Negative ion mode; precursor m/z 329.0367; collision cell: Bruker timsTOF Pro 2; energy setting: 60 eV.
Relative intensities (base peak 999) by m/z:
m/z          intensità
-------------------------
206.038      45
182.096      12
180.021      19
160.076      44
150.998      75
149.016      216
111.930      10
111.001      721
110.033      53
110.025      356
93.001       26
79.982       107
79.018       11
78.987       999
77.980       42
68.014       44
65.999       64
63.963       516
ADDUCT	[M-H]-
FORMULA	C13H15ClN2O4S
NAME	(3R)-N-[(4-chlorophenyl)methyl]-N-methyl-1,1,5-trioxo-1lambda6-thiomorpholine-3-carboxamide
SMILES	O=S1(=O)CC(=O)NC(C(=O)N(C)Cc2ccc(Cl)cc2)C1
